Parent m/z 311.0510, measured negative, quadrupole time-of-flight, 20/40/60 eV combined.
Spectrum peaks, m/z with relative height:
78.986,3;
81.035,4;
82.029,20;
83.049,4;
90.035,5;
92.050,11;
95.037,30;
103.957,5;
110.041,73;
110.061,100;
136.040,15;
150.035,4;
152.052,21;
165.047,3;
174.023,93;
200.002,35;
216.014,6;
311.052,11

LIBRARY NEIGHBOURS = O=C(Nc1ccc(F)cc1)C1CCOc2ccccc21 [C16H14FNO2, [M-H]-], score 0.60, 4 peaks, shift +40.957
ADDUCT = [M-H]-
FORMULA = C13H13FN2O4S
SMILES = Cc1cc(CS(=O)(=O)CC(=O)Nc2ccccc2F)no1
